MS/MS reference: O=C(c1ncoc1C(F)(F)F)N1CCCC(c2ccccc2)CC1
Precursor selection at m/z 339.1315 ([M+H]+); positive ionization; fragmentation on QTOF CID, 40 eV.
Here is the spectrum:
81.070:67[C6H9+] 91.055:447 105.071:223 115.055:70 117.071:462 131.086:129 163.996:999[C5HF3NO2+] 193.022:108[C6H4F3N2O2+]
CCS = 170.4
